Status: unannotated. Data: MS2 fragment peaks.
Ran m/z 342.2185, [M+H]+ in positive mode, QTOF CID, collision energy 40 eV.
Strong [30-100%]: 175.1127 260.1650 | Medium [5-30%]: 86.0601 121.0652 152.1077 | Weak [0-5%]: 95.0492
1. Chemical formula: C20H27N3O2
2. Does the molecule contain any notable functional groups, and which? amide; methoxy; benzene ring; imidazole
3. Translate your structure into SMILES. COc1ccc(C2(C(=O)NCCCn3ccnc3C)CCCC2)cc1
